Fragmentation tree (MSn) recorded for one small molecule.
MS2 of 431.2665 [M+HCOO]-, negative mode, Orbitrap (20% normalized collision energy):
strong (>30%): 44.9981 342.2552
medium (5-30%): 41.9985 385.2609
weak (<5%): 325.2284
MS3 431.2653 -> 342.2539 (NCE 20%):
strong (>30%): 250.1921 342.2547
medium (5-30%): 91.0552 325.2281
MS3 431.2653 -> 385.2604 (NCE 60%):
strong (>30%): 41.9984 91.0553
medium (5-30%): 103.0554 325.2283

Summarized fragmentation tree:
C23H35N4O4- -(C2H3NO3)-> C21H32N3O-
C23H35N4O4- -(CH2O2)-> C22H33N4O2-
Question: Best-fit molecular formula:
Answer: C22H34N4O2
Question: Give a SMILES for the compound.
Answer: C(Cc1ccccc1)(NC(N)=O)C(=O)NC1CCC(N2CCC(C)CC2)CC1
